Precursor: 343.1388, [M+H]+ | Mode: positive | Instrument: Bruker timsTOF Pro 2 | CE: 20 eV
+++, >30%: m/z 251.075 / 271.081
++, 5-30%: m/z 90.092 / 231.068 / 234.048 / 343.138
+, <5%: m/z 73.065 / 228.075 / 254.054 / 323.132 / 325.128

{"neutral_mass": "342.1304", "precursor_ion": "C15H18F3N4O2+", "formula": "C15H17F3N4O2", "rdbe": "8", "smiles": "CC(C)(CO)NC(=O)Nc1cnn(-c2ccccc2)c1C(F)(F)F"}
